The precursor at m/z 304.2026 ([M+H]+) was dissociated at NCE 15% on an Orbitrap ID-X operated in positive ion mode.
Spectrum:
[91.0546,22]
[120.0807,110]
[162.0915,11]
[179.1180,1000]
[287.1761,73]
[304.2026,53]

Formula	C17H25N3O2
Smiles	NC(=O)CCN(Cc1ccccc1)C(=O)NC1CCCCC1
